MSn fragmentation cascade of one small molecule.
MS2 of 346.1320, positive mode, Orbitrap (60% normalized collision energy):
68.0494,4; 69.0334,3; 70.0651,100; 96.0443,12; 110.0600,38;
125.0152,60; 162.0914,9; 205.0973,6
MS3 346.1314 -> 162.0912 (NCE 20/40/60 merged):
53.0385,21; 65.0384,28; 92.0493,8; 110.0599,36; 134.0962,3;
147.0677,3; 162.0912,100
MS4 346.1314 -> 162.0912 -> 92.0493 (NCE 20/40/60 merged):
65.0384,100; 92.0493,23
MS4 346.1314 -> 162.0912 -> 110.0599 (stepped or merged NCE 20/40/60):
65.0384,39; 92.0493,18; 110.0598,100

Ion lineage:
C18H21ClN3O2+ -(C8H9ClN2O)-> C10H12NO+ -(C4H6O)-> C6H6N+
C18H21ClN3O2+ -(C8H9ClN2O)-> C10H12NO+ -(C4H4)-> C6H8NO+
Adduct: [M+H]+
Formula: C18H20ClN3O2
Smiles: Cc1ccc(OC2CCN(C(=O)NCc3ccc(Cl)cc3)C2)nc1
